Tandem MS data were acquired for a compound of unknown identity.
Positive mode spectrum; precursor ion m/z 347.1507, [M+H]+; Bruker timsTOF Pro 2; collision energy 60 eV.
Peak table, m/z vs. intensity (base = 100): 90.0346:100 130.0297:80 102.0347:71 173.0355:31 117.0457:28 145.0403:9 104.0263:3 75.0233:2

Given [M+H]+, one obtains M = 347.1507 - 1.0073 = 346.1434 Da.
Mass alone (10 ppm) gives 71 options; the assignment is C20H18N4O2, error +1.3 ppm, RDBE 14.
My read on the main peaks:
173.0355 C9H5N2O2+, loss of C11H14N2
130.0297 C8H4NO+, loss of C12H15N3O
117.0457 C7H5N2+, loss of C13H14N2O2
102.0347 C7H4N+, loss of C13H15N3O2
90.0346 C6H4N+, loss of C14H15N3O2
Structure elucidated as CC(C)c1noc(-c2ccccc2C(=O)Nc2ccc(CC#N)cc2)n1; its formula is C20H18N4O2.
